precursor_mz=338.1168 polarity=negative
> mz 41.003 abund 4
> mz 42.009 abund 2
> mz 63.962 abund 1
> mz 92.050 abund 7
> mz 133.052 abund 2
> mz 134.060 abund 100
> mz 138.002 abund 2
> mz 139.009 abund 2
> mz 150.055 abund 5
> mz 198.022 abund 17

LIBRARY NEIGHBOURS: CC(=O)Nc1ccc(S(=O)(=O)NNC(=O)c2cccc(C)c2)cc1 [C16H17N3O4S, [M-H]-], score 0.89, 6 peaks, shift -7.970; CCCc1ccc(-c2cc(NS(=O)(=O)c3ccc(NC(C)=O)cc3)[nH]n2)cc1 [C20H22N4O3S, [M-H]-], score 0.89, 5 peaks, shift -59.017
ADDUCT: [M-H]-
CANDIDATE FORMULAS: C12H19F2N3O6 (-0.3 ppm), C14H24F2NO2PS (+2.2 ppm), C15H21N3O4S (-3.5 ppm); 30 CHNOPSFCl formulas within 5 ppm
FORMULA: C15H21N3O4S
SMILES: CC(=O)Nc1ccc(S(=O)(=O)NNC(=O)C2CCCCC2)cc1
NAME: N-(4-{[2-(cyclohexylcarbonyl)hydrazino]sulfonyl}phenyl)acetamide
INSTRUMENT: Orbitrap ID-X
COLLISION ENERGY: NCE 60%
